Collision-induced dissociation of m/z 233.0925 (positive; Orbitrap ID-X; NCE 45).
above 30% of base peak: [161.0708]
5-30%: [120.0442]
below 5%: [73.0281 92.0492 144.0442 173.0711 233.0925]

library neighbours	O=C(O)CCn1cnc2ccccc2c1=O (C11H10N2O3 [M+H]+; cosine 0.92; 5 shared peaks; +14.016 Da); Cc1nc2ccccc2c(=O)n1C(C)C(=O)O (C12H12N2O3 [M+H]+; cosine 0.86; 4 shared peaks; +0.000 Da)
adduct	[M+H]+
candidate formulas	C12H12N2O3 (+1.9 ppm), C7H15F3N2OS (-2.1 ppm), C10H14F2N2S (+2.8 ppm), C9H13FN2O4 (-3.1 ppm), C9H16ClF3O (+4.5 ppm)
formula	C12H12N2O3
smiles	Cc1nc2ccccc2c(=O)n1CCC(=O)O
name	3-(2-METHYL-4-OXO-4H-QUINAZOLIN-3-YL)-PROPIONIC ACID
